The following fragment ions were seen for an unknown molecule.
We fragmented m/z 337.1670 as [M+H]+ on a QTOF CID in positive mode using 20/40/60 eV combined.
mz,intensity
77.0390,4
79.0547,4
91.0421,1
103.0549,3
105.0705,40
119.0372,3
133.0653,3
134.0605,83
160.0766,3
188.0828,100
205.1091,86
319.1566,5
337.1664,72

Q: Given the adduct [M+H]+, what is the neutral mass? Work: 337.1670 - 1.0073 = 336.1597 Da.
We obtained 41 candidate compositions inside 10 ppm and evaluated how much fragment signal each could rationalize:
C16H21FN4O3 -0.1 ppm, 100%
C19H20N4O2 +3.3 ppm, 100%
C9H18F2N10O2 +4.5 ppm, 100%
Parsimony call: C19H20N4O2 (+3.3 ppm, RDBE 12) beats C16H21FN4O3, which covers the fragments equally but needs more heteroatom kinds.
MS2 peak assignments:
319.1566 C19H19N4O+, loss of water (H2O)
205.1091 C10H13N4O+, loss of C9H8O
188.0828 C10H10N3O+, loss of C9H11NO
134.0605 C8H8NO+, loss of C11H13N3O
119.0372 C5H3N4+, loss of C14H18O2
105.0705 C8H9+, loss of C11H12N4O2
103.0549 C8H7+, loss of C11H14N4O2
79.0547 C6H7+, loss of C13H14N4O2
77.0390 C6H5+, loss of C13H16N4O2; phenyl
Pieces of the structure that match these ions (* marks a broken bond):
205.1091 *NCc1n[nH]c(-c2ccc(OC)cc2)n1
188.0828 *Cc1n[nH]c(-c2ccc(OC)cc2)n1
134.0605 *NC(=O)Cc1ccccc1*
105.0705 *Cc1ccccc1C
The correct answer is N-{[5-(4-methoxyphenyl)-1H-1,2,4-triazol-3-yl]methyl}-2-(2-methylphenyl)acetamide, C19H20N4O2, SMILES COc1ccc(-c2nc(CNC(=O)Cc3ccccc3C)n[nH]2)cc1.
